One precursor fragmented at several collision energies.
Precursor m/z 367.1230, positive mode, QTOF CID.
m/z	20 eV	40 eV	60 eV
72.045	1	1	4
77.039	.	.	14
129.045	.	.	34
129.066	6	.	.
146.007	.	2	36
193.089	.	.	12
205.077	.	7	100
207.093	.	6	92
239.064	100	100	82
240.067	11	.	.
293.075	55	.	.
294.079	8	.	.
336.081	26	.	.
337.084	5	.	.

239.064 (C14H11N2S+) rules the low-energy spectrum, and 205.077 (C14H9N2+) rules the high-energy one.
adduct: [M+H]+
formula: C19H18N4O2S
name: 3-methyl-1-{3-[(4-phenylphthalazin-1-yl)sulfanyl]propanoyl}urea
smiles: CNC(=O)NC(=O)CCSc1nnc(-c2ccccc2)c2ccccc12
